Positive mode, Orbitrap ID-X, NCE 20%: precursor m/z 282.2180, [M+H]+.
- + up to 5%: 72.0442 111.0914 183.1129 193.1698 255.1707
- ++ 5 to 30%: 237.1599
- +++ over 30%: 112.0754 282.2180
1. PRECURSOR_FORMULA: C15H28N3O2+
2. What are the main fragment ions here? 237.1599 C13H21N2O2+; 183.1129 C9H15N2O2+; 112.0754 C6H10NO+
3. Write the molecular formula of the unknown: C15H27N3O2
4. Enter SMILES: CN(C)C(=O)N1CCC(C(=O)NC2CCCCC2)CC1
